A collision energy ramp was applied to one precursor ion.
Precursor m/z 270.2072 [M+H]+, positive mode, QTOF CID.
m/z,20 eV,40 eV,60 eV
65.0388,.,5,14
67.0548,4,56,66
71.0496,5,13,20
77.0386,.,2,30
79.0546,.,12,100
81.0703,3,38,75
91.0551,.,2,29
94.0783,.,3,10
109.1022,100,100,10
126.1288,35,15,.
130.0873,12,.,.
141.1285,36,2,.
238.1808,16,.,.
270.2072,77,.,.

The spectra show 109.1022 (C8H13+) as the strongest signal at low energy, with 79.0546 (C6H7+) taking its place at high energy.
Product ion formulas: 238.1808 C14H24NO2+, 141.1285 C9H17O+, 130.0873 C6H12NO2+, 126.1288 C8H16N+, 109.1022 C8H13+, 94.0783 C7H10+, 81.0703 C6H9+, 79.0546 C6H7+. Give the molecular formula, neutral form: C15H27NO3. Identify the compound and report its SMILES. COC1C(C)(C)C(NC(=O)CC2CCCO2)C1(C)C.
